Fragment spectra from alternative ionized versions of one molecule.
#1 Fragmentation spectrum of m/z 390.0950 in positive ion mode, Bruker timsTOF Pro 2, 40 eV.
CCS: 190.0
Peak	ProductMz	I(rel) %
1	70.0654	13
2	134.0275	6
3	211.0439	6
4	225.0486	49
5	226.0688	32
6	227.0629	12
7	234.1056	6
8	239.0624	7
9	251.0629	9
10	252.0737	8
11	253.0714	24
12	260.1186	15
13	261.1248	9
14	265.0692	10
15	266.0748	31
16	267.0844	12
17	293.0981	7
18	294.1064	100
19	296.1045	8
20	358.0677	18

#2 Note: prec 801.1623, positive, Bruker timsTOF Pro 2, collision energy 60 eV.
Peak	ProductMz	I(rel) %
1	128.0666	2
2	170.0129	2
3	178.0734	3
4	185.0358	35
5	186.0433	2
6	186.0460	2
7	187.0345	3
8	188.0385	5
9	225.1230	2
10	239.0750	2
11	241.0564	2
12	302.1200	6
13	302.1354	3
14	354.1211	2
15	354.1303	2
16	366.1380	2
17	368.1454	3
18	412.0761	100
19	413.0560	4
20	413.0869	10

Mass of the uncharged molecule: 389.0877 from 390.0950 as [M+H]+, 389.0865 from 801.1623 as [2M+Na]+.
What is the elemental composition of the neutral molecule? C18H19N3O3S2
List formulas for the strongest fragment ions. from the [M+H]+ precursor, 358.0677 C17H16N3O2S2+, 294.1064 C17H16N3S+, 266.0748 C15H12N3S+, 225.0486 C13H9N2S+, 70.0654 C4H8N+
Any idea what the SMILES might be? c1ccc(-c2csc3nc(COC)nc(N4CCS(=O)(=O)CC4)c23)cc1
